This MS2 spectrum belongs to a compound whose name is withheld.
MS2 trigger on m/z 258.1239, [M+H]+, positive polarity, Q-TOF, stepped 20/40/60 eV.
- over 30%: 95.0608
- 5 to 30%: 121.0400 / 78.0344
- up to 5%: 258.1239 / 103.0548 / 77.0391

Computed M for [M+H]+: 258.1239 - 1.0073 = 257.1166
17 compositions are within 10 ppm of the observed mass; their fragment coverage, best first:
C14H15N3O2 +0.8 ppm, 100%
C11H16FN3O3 -3.7 ppm, 100%
C9H16ClN7 +4.1 ppm, 100%
C12H20NO3P -5.7 ppm, 100%
The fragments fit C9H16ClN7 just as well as C14H15N3O2, but the true formula is C14H15N3O2 (+0.8 ppm, RDBE 9).
Sub-formulas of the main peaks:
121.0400 C6H5N2O+, loss of C8H11NO
95.0608 C5H7N2+, loss of C9H9NO2
78.0344 C5H4N+, loss of C9H12N2O2
Fragment-to-structure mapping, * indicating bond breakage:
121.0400 *C(=O)Nc1ccncc1
95.0608 *Nc1ccncc1
78.0344 *c1ccncc1
Spectrum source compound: O=C(Nc1ccncc1)NC(CO)c1ccccc1, C14H15N3O2.
